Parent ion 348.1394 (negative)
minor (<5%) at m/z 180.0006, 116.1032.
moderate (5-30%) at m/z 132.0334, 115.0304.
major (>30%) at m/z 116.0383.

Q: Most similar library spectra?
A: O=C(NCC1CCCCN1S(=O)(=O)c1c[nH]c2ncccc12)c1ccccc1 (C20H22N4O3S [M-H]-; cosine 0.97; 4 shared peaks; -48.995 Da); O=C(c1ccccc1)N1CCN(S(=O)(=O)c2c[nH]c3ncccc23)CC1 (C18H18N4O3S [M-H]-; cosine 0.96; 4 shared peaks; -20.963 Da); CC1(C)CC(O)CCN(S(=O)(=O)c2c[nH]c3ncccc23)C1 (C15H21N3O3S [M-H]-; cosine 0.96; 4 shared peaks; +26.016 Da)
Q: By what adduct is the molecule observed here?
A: [M-H]-
Q: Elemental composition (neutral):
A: C17H23N3O3S
Q: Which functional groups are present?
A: sulfonamide; pyridine; morpholine
Q: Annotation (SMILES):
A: O=S(=O)(c1c[nH]c2ncccc12)N1CCOC2(CCCCCC2)C1
Q: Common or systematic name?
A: 4-{1H-pyrrolo[2,3-b]pyridine-3-sulfonyl}-1-oxa-4-azaspiro[5.6]dodecane
Q: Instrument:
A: Bruker timsTOF Pro 2
Q: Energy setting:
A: 60 eV
Q: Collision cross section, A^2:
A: 180.7
